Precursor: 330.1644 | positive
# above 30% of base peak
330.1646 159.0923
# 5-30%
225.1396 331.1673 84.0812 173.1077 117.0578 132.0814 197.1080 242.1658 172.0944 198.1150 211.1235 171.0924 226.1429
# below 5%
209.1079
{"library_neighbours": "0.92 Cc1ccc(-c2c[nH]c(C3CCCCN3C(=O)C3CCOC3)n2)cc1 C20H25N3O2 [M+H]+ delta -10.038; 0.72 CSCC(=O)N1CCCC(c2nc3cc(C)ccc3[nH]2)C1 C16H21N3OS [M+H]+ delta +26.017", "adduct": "[M+H]+", "neutral_mass": "329.1562", "candidate_formulas": "C18H23N3OS (+2.9 ppm), C10H19F4N7O (-4.9 ppm), C20H21F2NO (-6.1 ppm); 40 CHNOPSFCl formulas within 10 ppm", "formula": "C18H23N3OS", "groups": "amide; thioether; benzene ring; piperidine; imidazole", "smiles": "CSCC(=O)N1CCCCC1c1nc(-c2ccc(C)cc2)c[nH]1", "instrument": "Bruker timsTOF Pro 2", "collision_energy": "20/40/60 eV combined", "ccs": "181.4"}
